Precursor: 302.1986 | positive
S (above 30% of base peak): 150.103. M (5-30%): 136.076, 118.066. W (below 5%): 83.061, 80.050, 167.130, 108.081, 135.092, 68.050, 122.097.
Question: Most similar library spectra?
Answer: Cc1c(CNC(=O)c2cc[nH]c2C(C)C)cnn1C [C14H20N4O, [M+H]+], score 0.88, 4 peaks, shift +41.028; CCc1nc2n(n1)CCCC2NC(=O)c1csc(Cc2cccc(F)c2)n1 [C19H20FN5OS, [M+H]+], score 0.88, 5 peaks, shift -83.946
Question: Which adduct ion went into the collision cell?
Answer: [M+H]+
Question: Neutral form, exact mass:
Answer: 301.1903
Question: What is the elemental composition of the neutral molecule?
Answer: C16H23N5O
Question: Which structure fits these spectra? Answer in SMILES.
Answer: CCc1nc2n(n1)CCCC2NC(=O)CCCn1cccc1
Question: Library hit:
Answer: N-{2-ethyl-5H,6H,7H,8H-[1,2,4]triazolo[1,5-a]pyridin-8-yl}-4-(1H-pyrrol-1-yl)butanamide
Question: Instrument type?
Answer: Bruker timsTOF Pro 2
Question: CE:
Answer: 40 eV
Question: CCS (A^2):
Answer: 166.7
